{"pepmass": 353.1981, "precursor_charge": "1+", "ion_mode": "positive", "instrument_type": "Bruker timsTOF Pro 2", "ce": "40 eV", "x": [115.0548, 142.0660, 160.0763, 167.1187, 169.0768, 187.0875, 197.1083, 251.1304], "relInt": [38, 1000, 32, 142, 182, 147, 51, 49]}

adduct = [M+H]+
neutral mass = 352.1899
formula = C20H24N4O2
smiles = Cn1nccc1C1OCCCC1CNc1nc2ccccc2cc1CO
